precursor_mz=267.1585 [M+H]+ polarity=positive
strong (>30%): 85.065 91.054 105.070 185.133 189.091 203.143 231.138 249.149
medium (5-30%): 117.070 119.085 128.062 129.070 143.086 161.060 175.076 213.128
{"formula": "C15H22O4", "np_class": "Terpenoids / Sesquiterpenoids / Germacrane sesquiterpenoids", "name": "britannilactone", "smiles": "C=C1C(=O)OC2CC(C)=C(C(C)CCCO)C(O)C12", "instrument": "Orbitrap ID-X", "collision_energy": "NCE 15/20/60 merged"}
